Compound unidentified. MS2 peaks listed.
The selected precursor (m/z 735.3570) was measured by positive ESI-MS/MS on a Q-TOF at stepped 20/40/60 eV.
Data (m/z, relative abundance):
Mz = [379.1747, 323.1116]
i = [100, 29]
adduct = [2M+Na]+
neutral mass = 356.1848
precursor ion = C38H48N8NaO6+
fragments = 379.1747 C19H24N4NaO3+, 323.1116 C15H16N4NaO3+
formula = C19H24N4O3
rdbe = 10
groups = amide, carbamate, benzene ring, pyrazole
smiles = Cc1c(C(=O)Nc2cccc(CN3CCOC3=O)c2)cnn1C(C)(C)C
